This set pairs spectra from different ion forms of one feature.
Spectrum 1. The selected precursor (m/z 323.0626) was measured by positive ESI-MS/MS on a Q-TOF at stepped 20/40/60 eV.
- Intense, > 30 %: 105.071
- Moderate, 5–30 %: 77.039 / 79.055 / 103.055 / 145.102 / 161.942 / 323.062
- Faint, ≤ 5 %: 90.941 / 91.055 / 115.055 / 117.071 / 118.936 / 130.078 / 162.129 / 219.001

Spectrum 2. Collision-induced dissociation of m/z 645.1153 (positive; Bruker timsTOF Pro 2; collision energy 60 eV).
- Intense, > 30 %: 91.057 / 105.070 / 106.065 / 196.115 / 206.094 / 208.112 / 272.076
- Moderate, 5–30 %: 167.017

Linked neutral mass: 322.0553 from 323.0626 as [M+H]+, 322.0540 from 645.1153 as [2M+H]+
1. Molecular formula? C15H15ClN2O2S
2. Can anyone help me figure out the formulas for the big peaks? from the [2M+H]+ precursor, 105.070 C8H9+
3. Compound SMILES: C=CCN(CCc1ccccc1)C(=O)c1snc(O)c1Cl
4. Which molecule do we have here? 4-chloro-3-hydroxy-N-(2-phenylethyl)-N-(prop-2-en-1-yl)-1,2-thiazole-5-carboxamide
